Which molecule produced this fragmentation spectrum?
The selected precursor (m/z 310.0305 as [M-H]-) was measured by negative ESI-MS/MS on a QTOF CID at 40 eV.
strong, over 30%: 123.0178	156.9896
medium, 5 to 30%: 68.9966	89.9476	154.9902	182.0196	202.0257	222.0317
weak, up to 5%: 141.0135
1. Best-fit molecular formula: C10H12F3N3OS2
2. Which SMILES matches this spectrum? CC(Sc1nnc(C2CC2)s1)C(=O)NCC(F)(F)F
